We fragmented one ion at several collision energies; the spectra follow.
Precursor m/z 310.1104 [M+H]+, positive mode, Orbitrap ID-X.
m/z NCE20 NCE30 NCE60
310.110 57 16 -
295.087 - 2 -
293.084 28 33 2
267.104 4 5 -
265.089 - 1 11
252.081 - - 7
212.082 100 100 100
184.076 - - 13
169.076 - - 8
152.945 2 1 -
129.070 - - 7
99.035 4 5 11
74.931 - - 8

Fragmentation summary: 293.084 C16H10FN4O+; 265.089 C15H10FN4+; 212.082 C12H10N3O+; 99.035 C4H4FN2+. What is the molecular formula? C16H12FN5O. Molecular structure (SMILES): CC1(c2ncncc2F)NC(=O)c2cc(-c3cn[nH]c3)ccc21.
